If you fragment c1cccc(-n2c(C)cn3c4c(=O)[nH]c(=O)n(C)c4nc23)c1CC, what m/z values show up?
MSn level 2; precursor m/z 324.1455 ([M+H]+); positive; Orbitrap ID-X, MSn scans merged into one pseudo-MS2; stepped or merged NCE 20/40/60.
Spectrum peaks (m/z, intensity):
```
77.038; 4 [C6H5+]
92.037; 5
95.049; 4
103.054; 5 [C8H7+]
107.060; 8
114.091; 5
130.065; 20
131.073; 8
146.096; 8
158.096; 3
212.118; 4
253.145; 23
266.116; 3
324.145; 100 [C17H18N5O2+]
```
